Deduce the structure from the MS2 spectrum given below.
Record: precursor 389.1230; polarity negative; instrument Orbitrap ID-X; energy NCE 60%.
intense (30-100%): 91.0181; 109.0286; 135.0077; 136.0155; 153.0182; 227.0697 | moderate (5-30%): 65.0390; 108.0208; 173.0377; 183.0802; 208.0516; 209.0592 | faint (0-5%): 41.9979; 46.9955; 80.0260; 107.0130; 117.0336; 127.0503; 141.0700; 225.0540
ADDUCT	[M-H]-
NEUTRAL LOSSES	C6H10O5 (an anhydrohexose) to 227.0697
FORMULA	C20H22O8
GROUPS	ketone; phenol; alcohol; glycoside; benzene ring
SMILES	O=C(Cc1ccccc1)c1ccc(OC2OC(CO)C(O)C(O)C2O)cc1O
